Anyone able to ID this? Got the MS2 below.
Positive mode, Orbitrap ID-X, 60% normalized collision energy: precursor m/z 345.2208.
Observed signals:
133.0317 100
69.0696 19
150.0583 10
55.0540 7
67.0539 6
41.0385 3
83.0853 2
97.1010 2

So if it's [M+H]+, the molecule itself is 345.2208 - 1.0073 = 344.2135 Da.
12 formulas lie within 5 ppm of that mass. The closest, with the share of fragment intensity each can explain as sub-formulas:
C15H26F2N6O -0.3 ppm, 100%
C17H32N2O3S +0.5 ppm, 100%
C18H25FN6 +3.1 ppm, 100%
Coverage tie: C17H32N2O3S and C18H25FN6. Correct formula C17H32N2O3S, mass error +0.5 ppm, RDBE 3.
Going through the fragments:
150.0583 C5H12NO2S+, loss of C12H21NO
133.0317 C5H9O2S+, loss of C12H24N2O
69.0696 C5H9+, loss of C12H24N2O3S
67.0539 C5H7+, loss of C12H26N2O3S
55.0540 C4H7+, loss of C13H26N2O3S
Taken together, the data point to CCCCC1CCC(CNC(=O)NCC2CCS(=O)(=O)C2)CC1 (C17H32N2O3S).
Stereochemistry: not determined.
